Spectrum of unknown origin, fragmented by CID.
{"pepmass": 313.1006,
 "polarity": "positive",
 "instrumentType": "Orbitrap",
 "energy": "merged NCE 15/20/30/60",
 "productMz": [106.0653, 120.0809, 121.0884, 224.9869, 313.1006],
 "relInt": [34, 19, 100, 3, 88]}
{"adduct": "[M+H]+", "precursor_ion": "C17H17N2O2S+", "formula": "C17H16N2O2S", "rdbe": "11", "name": "N-(2,4-dimethylphenyl)-8-quinolinesulfonamide", "smiles": "c1cc(NS(=O)(=O)c2cccc3cccnc23)c(C)cc1C"}
